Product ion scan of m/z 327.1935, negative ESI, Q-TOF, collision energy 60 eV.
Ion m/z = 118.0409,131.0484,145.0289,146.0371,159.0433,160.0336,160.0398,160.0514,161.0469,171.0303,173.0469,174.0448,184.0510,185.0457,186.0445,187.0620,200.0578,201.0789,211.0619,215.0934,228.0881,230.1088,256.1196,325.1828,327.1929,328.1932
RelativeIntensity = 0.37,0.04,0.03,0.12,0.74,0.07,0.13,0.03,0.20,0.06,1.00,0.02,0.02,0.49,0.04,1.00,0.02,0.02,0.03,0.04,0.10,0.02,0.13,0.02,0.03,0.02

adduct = [M-H]-
candidate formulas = C17H24N6O (-1.2 ppm), C14H30F2N2O2S (+3.6 ppm), C14H25FN6O2 (-4.6 ppm), C15H29N4O2P (-6.2 ppm); 25 CHNOPSFCl formulas within 10 ppm
formula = C17H24N6O
fragments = 187.0620 C9H7N4O-; 185.0457 C9H5N4O-; 173.0469 C8H5N4O-
groups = tertiary amine, pyridine, piperidine, piperazine, pyrimidine
smiles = c1cnc(N2CCN(C3CCCN(C)C3)CC2)c2nc[nH]c(=O)c12
